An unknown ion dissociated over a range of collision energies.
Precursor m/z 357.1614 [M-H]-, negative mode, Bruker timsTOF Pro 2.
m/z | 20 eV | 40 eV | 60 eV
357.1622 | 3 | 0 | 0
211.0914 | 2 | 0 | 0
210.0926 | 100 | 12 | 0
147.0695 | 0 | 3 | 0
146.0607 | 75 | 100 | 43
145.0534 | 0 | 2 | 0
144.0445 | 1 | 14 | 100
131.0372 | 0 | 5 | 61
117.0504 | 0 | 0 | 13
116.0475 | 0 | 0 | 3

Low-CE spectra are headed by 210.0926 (C14H12NO-); high-CE spectra are headed by 144.0445 (C9H6NO-).
Fragments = 210.0926 C14H12NO-, 146.0607 C9H8NO-, 144.0445 C9H6NO-, 131.0372 C8H5NO-
Formula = C23H22N2O2
Smiles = Cc1cccc(-c2cccc(C(=O)NC3CCCc4[nH]c(=O)ccc43)c2)c1
Name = 3'-methyl-N-(2-oxo-1,2,5,6,7,8-hexahydroquinolin-5-yl)-[1,1'-biphenyl]-3-carboxamide
